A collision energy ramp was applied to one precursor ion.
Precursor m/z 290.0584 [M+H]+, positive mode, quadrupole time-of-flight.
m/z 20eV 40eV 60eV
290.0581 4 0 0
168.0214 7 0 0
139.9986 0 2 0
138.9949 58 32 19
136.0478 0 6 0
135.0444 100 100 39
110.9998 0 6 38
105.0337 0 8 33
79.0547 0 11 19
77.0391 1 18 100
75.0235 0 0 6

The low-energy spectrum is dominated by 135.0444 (C8H7O2+), the high-energy spectrum by 77.0391 (C6H5+).
Fragments	138.9949 C7H4ClO+, 135.0444 C8H7O2+, 110.9998 C6H4Cl+, 105.0337 C7H5O+, 79.0547 C6H7+, 77.0391 C6H5+
Formula	C15H12ClNO3
Smiles	O=C(NCc1cccc2c1OCO2)c1ccccc1Cl
